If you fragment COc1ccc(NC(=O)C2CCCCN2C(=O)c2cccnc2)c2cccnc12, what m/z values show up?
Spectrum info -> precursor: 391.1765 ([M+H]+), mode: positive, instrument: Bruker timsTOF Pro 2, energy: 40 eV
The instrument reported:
strong (>30%): 106.0293 [C6H4NO+] 175.0874 [C10H11N2O+] 189.1030 [C11H13N2O+] 280.1088 [C16H14N3O2+]
medium (5-30%): 84.0807 [C5H10N+] 159.0558 [C9H7N2O+] 160.0636 [C9H8N2O+] 201.0663 [C11H9N2O2+] 217.0977 [C12H13N2O2+] 265.0854 391.1776 [C22H23N4O3+]
weak (<5%): 78.0340 [C5H4N+] 185.0711 [C11H9N2O+] 253.1212
Ion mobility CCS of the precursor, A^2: 196.9
